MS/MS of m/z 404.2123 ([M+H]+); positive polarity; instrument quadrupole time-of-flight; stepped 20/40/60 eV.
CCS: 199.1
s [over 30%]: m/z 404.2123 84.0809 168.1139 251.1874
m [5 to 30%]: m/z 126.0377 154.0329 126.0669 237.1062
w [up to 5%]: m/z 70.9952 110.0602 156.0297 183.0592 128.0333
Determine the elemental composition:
C20H29N5O2S
Tentative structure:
CC(C)N(C)c1cnn(C2CCCN(C(=O)Cc3csc(CC)n3)C2)c(=O)c1
